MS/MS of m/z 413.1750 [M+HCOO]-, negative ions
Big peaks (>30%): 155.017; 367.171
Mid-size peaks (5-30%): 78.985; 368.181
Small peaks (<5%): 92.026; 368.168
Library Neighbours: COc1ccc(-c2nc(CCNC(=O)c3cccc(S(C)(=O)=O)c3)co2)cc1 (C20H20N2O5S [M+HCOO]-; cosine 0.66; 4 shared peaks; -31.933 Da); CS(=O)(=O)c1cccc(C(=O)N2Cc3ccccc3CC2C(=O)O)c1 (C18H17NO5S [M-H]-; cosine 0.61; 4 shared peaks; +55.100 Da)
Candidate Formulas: C18H28N2O4S (-0.5 ppm), C26H24O2 (-2.3 ppm), C13H23F3N6O3 (-4.3 ppm), C21H27F3S (-4.8 ppm), C16H31ClFN2O2P (-7.5 ppm); 64 CHNOPSFCl formulas within 10 ppm
Formula: C18H28N2O4S
Fragments: 368.181 C18H28N2O4S-, 367.171 C18H27N2O4S-, 155.017 C7H7O2S-, 78.985 CH3O2S-
Smiles: CC1CN(C(C)(C)CNC(=O)c2cccc(S(C)(=O)=O)c2)CC(C)O1
Instrument: Bruker timsTOF Pro 2
Collision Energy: 40 eV
Ccs: 200.3
